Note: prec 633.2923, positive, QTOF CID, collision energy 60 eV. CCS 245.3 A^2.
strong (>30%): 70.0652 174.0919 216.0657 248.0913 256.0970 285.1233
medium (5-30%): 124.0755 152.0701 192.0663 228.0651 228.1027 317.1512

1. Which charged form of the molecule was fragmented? [2M+H]+
2. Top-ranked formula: C17H20N2O4
3. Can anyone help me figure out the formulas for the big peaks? 285.1233 C16H17N2O3+, 256.0970 C15H14NO3+, 216.0657 C12H10NO3+, 174.0919 C11H12NO+, 70.0652 C4H8N+
4. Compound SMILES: COC(=O)c1ccc(C)c(NC(=O)C2CC(=O)N(C3CC3)C2)c1
